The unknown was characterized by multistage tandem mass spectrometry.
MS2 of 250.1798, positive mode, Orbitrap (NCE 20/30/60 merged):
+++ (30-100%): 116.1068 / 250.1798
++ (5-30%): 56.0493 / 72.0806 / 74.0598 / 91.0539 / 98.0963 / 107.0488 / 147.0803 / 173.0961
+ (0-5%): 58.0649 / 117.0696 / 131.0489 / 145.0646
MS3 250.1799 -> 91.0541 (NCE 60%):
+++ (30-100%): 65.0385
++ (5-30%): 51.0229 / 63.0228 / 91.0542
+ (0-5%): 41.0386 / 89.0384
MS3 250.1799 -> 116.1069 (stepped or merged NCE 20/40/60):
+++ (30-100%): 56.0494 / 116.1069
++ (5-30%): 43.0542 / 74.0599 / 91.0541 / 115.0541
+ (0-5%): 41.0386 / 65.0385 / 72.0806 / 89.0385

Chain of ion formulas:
C15H24NO2+ -(C8H17NO2)-> C7H7+
C15H24NO2+ -(C9H10O)-> C6H14NO+
Which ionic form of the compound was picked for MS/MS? [M+H]+. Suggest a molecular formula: C15H23NO2. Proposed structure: O(CC(O)CNC(C)C)c1ccccc1CC=C. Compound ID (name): Alprenolol.
